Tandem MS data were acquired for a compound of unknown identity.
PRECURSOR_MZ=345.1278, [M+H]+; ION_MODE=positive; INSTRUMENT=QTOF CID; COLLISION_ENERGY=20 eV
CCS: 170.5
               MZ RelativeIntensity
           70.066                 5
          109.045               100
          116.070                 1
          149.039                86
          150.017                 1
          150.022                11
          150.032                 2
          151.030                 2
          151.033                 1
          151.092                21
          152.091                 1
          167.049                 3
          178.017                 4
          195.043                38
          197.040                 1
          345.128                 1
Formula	C15H21FN2O4S
Smiles	CCC(Cc1ccc(F)cc1)NS(=O)(=O)N1CCCC1C(=O)O
